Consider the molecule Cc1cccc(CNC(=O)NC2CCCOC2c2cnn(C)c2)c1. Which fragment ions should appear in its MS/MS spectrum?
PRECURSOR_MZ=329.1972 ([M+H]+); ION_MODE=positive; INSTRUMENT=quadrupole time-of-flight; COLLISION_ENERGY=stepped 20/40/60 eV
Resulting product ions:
<mass_to_charge>165.1032 95.0612 182.1293 105.0708 137.0718 109.0768 329.1974 83.0495 83.0608 121.0766 77.0391 164.1191</mass_to_charge>
<relInt>100 33 16 12 10 6 3 3 3 2 2 2</relInt>
<label>"C9H13N2O+" "C5H7N2+" "C9H16N3O+" "C8H9+" "C7H9N2O+" "C6H9N2+" "C18H25N4O2+" "C5H7O+" "C4H7N2+" "C7H9N2+" "C6H5+" "C9H14N3+"</label>
Ion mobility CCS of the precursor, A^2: 182.8
